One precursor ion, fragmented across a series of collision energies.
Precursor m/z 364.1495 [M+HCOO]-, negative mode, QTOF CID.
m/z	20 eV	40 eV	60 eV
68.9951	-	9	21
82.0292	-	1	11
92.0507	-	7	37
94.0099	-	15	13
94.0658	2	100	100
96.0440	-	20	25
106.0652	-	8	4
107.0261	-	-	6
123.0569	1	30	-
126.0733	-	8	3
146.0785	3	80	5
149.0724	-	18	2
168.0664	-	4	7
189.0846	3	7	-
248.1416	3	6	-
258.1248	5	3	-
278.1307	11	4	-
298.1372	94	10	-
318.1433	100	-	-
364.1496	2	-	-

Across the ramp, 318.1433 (C14H19F3N3O2-) is the base peak at the low end and 94.0658 (C6H8N-) at the high end.
fragments: 318.1433 C14H19F3N3O2-, 298.1372 C14H18F2N3O2-, 278.1307 C14H17FN3O2-, 146.0785 C7H10F2N-, 123.0569 C6H7N2O-, 96.0440 C5H6NO-, 94.0658 C6H8N-, 92.0507 C6H6N-
formula: C14H20F3N3O2
smiles: Cc1noc(C)c1CNC(=O)NC(C1CCCC1)C(F)(F)F
name: 1-(1-cyclopentyl-2,2,2-trifluoroethyl)-3-[(3,5-dimethyl-1,2-oxazol-4-yl)methyl]urea
